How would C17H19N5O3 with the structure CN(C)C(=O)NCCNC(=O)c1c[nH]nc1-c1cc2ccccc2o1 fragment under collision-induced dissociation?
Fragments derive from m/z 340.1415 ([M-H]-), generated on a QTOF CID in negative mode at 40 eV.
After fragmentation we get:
Ion m/z | Int. | Ion
----- | ----- | -----
101.0388 | 0.02 | C8H5-
129.0341 | 0.02 | 
142.0292 | 0.02 | 
155.0501 | 0.04 | 
183.0561 | 0.78 | C11H7N2O-
208.0513 | 0.35 | C12H6N3O-
221.0583 | 0.02 | 
222.0674 | 1.00 | C13H8N3O-
252.0776 | 0.67 | C14H10N3O2-
